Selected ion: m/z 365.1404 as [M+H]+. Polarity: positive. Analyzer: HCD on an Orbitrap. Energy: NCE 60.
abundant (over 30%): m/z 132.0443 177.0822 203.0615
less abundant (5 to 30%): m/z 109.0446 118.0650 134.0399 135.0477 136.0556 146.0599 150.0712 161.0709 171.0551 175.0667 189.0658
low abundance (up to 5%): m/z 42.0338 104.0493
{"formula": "C20H17FN4O2", "smiles": "Cn1nc(-c2ccc(F)cc2)cc1C(=O)Nc1ccc2c(c1)C(=O)NCC2"}
